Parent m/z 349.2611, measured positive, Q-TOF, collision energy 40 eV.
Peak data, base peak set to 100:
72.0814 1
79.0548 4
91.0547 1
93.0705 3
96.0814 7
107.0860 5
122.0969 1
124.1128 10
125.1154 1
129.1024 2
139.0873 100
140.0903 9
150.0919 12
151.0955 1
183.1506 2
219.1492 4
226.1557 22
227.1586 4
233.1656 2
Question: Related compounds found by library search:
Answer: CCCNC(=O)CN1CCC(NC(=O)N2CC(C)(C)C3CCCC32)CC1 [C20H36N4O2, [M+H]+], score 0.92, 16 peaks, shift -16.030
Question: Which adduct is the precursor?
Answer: [M+H]+
Question: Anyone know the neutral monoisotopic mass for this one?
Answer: 348.2525
Question: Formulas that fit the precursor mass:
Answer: C12H32N10S (+1.8 ppm), C19H32N4O2 (+3.7 ppm), C16H36N4O2S (-6.0 ppm); 12 CHNOPSFCl formulas within 10 ppm
Question: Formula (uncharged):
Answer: C19H32N4O2
Question: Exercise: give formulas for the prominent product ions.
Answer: 226.1557 C11H20N3O2+, 150.0919 C9H12NO+, 139.0873 C7H11N2O+, 124.1128 C8H14N+, 96.0814 C6H10N+
Question: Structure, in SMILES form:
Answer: CCCNC(=O)CN1CCC(NC(=O)N2CC3CC=CCC3C2)CC1
Question: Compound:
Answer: N-{1-[(propylcarbamoyl)methyl]piperidin-4-yl}-2,3,3a,4,7,7a-hexahydro-1H-isoindole-2-carboxamide
